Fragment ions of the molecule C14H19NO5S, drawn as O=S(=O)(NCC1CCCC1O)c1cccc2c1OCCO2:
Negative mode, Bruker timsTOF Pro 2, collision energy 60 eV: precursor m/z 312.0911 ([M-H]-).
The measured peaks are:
77.966 37 NO2S-
94.031 51
108.022 62 C6H4O2-
109.031 50 C6H5O2-
122.025 100
133.029 23 C8H5O2-
169.991 17 C6H4NO3S-
188.003 35 C6H6NO4S-
